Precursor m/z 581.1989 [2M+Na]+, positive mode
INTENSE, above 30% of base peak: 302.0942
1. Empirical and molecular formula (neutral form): C13H17N3O2S
2. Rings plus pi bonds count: 7
3. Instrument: Bruker timsTOF Pro 2
4. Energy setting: 40 eV
5. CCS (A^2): 239.7
